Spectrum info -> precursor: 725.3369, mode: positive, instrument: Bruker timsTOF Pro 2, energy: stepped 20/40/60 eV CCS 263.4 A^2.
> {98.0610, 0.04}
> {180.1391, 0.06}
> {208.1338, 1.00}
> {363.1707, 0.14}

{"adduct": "[2M+H]+", "formula": "C19H23FN2O4", "fragments": "98.0610 C5H8NO+", "groups": "carboxylic acid; amide; benzene ring; pyrrolidine; aryl fluoride", "name": "4-fluoro-3-[2-(pyrrolidine-1-carbonyl)cyclohexaneamido]benzoic acid", "smiles": "O=C(O)c1ccc(F)c(NC(=O)C2CCCCC2C(=O)N2CCCC2)c1"}
